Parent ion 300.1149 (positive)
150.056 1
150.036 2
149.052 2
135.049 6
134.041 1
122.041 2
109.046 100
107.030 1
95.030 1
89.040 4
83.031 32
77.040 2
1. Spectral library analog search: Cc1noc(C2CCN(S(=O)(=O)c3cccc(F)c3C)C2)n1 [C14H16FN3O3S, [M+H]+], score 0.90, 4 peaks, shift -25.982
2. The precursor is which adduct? [M+H]+
3. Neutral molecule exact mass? 299.1070
4. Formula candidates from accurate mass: C16H14FN3O2 (+2.1 ppm), C14H19FNO3P (-3.5 ppm), C8H18FN5O4S (+4.2 ppm), C16H17N3OS (-5.4 ppm), C19H13N3O (+5.9 ppm); 32 CHNOPSFCl formulas within 10 ppm
5. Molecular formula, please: C16H14FN3O2
6. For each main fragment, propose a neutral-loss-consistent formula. 109.046 C7H6F+
7. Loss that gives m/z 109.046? C9H9N3O2
8. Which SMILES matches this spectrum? Fc1ccccc1Cc1noc(-c2noc3c2CCCC3)n1
9. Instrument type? Bruker timsTOF Pro 2
10. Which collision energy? 60 eV
11. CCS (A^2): 168.0
